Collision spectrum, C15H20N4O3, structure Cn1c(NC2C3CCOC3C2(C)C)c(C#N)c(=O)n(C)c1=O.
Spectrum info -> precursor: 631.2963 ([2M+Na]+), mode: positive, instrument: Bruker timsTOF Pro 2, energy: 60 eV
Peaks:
strong (>30%): 327.143
medium (5-30%): 190.075
weak (<5%): 203.057 147.091
CCS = 261.8
